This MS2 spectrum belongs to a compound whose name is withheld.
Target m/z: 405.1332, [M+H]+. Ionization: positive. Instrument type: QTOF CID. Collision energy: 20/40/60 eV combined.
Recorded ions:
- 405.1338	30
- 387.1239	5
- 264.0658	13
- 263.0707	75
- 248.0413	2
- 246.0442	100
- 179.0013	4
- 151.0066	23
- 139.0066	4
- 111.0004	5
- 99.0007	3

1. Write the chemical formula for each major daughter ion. 387.1239 C19H20ClN4O3+; 246.0442 C12H9ClN3O+; 111.0004 C6H4Cl+
2. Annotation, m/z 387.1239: C19H20ClN4O3+
3. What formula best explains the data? C19H21ClN4O4
4. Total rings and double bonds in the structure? 11
5. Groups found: carboxylic acid, amide, benzene ring, aryl chloride
6. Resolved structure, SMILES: O=C(O)CC1(NC(=O)c2nc(C3CC3)n(-c3ccccc3Cl)n2)CCOCC1
